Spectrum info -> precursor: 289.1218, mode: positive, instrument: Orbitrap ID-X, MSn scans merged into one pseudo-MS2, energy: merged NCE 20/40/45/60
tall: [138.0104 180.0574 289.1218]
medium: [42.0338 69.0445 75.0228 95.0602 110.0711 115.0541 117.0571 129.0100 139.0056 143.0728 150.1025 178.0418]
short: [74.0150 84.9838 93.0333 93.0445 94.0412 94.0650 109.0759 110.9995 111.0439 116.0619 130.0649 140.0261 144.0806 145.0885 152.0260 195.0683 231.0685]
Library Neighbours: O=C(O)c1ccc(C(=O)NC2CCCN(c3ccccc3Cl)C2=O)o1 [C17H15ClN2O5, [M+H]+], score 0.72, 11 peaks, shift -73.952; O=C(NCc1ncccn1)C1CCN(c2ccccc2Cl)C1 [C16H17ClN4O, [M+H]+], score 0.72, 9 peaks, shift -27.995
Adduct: [M+H]+
Formula: C15H17ClN4
Smiles: Cc1nccc(NC2CCN(c3ccc(Cl)cc3)C2)n1
